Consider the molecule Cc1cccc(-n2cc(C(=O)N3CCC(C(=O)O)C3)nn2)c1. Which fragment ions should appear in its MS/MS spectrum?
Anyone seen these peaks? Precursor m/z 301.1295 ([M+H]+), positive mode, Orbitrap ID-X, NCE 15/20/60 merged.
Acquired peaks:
STRONG, >30%:
70.0651	130.0651	158.0602	160.0758
MEDIUM, 5-30%:
91.0541	98.0601	103.0541	117.0573	142.0501	176.0709	273.1239	301.1301
